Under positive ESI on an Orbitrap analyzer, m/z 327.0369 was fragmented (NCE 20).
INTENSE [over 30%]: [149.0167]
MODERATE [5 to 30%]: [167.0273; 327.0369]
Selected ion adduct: [M+H]+. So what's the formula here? C15H10N4OS2. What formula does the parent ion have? C15H11N4OS2+. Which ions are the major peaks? 149.0167 C7H5N2S+. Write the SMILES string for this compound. c1ccc(CSc2nc(=O)c3ccccc3[nH]2)c2nsnc12.
